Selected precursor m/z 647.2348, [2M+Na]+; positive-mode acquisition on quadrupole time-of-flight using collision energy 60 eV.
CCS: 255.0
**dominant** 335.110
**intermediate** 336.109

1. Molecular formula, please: C16H16N4O3
2. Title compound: N-(4,5-dimethoxy-2-methylphenyl)imidazo[1,2-a]pyrimidine-2-carboxamide
3. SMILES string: COc1cc(C)c(NC(=O)c2cn3cccnc3n2)cc1OC
